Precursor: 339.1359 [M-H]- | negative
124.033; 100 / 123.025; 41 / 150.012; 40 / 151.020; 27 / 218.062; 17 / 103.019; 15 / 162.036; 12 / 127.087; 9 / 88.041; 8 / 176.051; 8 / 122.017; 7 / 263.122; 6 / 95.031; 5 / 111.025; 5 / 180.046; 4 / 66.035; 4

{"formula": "C16H21FN2O5", "rdbe": "7", "smiles": "c1(OC)ccc(CC(=O)N2CC(O)C(N(C)CC(=O)O)C2)cc1F", "instrument": "Bruker timsTOF Pro 2", "collision_energy": "60 eV", "ccs": "186.3"}
